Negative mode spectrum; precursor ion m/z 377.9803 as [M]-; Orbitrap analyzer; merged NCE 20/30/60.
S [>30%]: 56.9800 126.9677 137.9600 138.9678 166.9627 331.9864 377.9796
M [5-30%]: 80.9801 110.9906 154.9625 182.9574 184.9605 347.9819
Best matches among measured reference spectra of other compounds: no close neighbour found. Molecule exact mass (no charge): 377.9803. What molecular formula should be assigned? C15H10N2O4S3. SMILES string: COc1ccc(N2C(=O)C(=Cc3ccc([N+](=O)[O-])s3)SC2=S)cc1.
